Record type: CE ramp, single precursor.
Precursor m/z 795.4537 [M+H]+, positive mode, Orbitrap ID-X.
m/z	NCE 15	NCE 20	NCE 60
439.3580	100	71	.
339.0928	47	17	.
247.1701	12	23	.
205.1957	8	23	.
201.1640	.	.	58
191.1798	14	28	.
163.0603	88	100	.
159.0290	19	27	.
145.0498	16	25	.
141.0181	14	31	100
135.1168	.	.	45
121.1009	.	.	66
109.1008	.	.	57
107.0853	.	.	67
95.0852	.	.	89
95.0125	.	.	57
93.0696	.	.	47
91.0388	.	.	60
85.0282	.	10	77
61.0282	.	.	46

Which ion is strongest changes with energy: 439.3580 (C30H47O2+) at the low end, 141.0181 (C6H5O4+) at the high end.
- What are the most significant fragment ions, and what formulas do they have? 439.3580 C30H47O2+, 339.0928 C12H19O11+, 247.1701 C16H23O2+, 205.1957 C15H25+, 201.1640 C15H21+, 191.1798 C14H23+, 163.0603 C6H11O5+, 159.0290 C6H7O5+
- What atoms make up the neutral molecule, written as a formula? C42H66O14
- What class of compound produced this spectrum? Terpene glycosides
- NP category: Terpenoids; Triterpenoids; Oleanane triterpenoids
- Resolved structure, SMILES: OC1C(OC2C(O)C(OC3CCC4(C)C(CCC5(C)C4CC=C4C6CC(C)(C)CCC6(C(=O)O)CCC45C)C3(C)C)OC(C(=O)O)C2O)OC(CO)C(O)C1O
- Best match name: Calenduloside G
